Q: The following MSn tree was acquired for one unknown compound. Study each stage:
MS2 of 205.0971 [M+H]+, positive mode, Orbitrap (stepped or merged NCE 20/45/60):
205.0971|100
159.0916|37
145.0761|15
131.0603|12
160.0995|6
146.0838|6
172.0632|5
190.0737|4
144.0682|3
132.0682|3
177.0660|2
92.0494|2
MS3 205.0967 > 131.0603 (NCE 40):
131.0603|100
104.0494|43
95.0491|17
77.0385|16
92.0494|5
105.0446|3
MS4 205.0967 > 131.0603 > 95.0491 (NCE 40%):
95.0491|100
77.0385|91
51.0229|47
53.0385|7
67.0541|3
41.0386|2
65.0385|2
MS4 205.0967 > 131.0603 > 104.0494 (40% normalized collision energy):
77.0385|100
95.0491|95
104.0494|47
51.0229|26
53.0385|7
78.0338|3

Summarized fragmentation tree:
C11H13N2O2+ -(C3H6O2)-> C8H7N2+ -(CHN)-> C7H6N+
Formula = C11H12N2O2
Smiles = CCc1nc2ccccc2n1CC(=O)O
